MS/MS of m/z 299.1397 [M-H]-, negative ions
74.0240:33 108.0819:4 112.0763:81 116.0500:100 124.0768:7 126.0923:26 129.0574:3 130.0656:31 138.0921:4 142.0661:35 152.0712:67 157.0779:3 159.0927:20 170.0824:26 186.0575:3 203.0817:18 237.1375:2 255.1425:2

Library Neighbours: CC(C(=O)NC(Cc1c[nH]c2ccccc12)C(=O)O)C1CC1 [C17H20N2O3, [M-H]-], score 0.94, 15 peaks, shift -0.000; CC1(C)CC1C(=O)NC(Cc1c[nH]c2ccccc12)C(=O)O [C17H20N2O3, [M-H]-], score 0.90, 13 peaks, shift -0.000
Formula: C17H20N2O3
Groups: carboxylic acid; amide; benzene ring; indole
Smiles: O=C(NC(Cc1c[nH]c2ccccc12)C(=O)O)C1CCCC1
Name: 2-(cyclopentylformamido)-3-(1H-indol-3-yl)propanoic acid
Instrument: Bruker timsTOF Pro 2
Collision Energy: 40 eV
Ccs: 174.7
